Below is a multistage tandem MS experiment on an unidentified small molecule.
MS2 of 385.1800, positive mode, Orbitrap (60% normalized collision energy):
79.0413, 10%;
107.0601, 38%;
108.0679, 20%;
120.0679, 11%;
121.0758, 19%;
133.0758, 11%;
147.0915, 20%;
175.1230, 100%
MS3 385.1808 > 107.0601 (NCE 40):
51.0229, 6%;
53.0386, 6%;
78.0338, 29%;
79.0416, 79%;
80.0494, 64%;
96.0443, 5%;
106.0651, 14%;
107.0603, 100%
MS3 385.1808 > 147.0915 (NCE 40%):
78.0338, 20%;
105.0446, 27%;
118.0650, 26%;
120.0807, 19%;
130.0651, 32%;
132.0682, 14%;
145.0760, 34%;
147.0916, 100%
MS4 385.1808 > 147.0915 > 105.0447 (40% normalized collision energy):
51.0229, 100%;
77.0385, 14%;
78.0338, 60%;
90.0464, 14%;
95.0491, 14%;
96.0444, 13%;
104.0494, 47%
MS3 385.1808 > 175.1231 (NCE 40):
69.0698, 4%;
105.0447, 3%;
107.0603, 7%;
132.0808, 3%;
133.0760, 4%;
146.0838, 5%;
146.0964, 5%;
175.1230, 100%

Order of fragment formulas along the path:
C19H25N6OS+ -(C13H18N4OS)-> C6H7N2+
C19H25N6OS+ -(C10H14N4OS)-> C9H11N2+ -(C3H6)-> C6H5N2+
C19H25N6OS+ -(C8H10N4OS)-> C11H15N2+
- Adduct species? [M+H]+
- Elemental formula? C19H24N6OS
- Which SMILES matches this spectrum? CCc1cc(=O)n2nc(N(C)CC3CCN(c4ccncc4)CC3)sc2n1
